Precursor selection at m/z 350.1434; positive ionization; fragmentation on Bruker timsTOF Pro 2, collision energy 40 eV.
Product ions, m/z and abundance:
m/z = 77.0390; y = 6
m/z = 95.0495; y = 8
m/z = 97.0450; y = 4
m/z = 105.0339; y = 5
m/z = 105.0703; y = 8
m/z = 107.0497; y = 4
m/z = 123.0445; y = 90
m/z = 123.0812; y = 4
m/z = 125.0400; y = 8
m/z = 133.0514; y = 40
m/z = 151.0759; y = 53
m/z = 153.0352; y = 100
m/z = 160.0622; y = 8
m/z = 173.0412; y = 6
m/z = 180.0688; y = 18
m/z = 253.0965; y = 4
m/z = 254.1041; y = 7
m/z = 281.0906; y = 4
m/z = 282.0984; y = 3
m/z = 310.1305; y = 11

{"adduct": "[M+H]+", "formula": "C16H17F2N5O2", "groups": "aniline nitrogen, benzene ring, pyrazole, pyrimidine", "smiles": "CCOc1cccc(CNc2ncnc3c2cnn3C)c1OC(F)F"}
